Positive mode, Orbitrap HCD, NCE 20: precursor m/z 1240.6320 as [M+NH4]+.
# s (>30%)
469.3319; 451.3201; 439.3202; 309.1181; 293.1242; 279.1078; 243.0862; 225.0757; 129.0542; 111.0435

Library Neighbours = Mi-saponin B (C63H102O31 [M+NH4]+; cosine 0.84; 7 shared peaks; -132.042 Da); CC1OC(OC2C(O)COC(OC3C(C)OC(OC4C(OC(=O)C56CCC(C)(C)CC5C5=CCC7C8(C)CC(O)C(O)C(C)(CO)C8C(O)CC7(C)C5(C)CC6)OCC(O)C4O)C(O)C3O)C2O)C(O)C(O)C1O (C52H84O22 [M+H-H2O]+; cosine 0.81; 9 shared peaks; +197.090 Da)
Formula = C58H94O27
Precursor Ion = C58H98NO27+
Fragments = 293.1242 C12H21O8+, 279.1078 C11H19O8+, 243.0862 C11H15O6+, 129.0542 C6H9O3+, 111.0435 C6H7O2+
Class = Terpene glycosides
Np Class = Terpenoids; Triterpenoids
Groups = ester, alcohol, glycoside
Smiles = C1(O)COC(OC2C(C)OC(OC3C(OC(=O)C45CCC(C)(C)CC4C4=CCC6C7(C)CC(O)C(OC8OC(CO)C(O)C(O)C8O)C(C)(CO)C7C(O)CC6(C)C4(C)CC5)OCC(O)C3O)C(O)C2O)C(O)C1OC1OC(C)C(O)C(O)C1O
Name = Mi-saponin A
Main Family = Sapotaceae
